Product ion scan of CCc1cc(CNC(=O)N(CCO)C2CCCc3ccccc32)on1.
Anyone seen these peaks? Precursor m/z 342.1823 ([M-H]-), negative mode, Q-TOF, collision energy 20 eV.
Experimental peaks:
```
86.0248(4)
96.0093(49)
151.0518(45)
172.1131(43)
194.0930(3)
212.1037(24)
312.1737(4)
342.1827(100)
```
Collision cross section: 189.7
